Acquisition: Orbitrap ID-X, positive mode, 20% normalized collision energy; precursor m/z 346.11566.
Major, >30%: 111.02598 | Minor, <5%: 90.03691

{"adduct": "[M+H]+", "candidate_formulas": "C12H16FN5O6 (-0.2 ppm), C16H19N5S2 (+0.6 ppm), C11H23NO9S (-2.8 ppm); 35 CHNOPSFCl formulas within 5 ppm", "formula": "C16H19N5S2", "smiles": "Cc1ccsc1CNCCCSc1nnnn1-c1ccccc1", "name": "N-[(3-methylthiophen-2-yl)methyl]-3-[(1-phenyl-1H-tetrazol-5-yl)sulfanyl]propan-1-amine"}
